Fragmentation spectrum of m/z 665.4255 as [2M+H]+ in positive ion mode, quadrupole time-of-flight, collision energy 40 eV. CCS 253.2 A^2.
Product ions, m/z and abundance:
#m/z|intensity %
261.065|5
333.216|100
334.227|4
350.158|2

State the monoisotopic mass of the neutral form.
332.2100
Composition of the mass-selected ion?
C38H57N4O6+
Product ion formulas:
333.216 C19H29N2O3+
Any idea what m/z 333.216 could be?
C19H29N2O3+
Anyone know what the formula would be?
C19H28N2O3
Unsaturation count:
7
Does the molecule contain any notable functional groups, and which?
amide, piperidine
Structure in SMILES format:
O=C(c1conc1C1CCCC1)N1CCCC(C2CCOCC2)C1
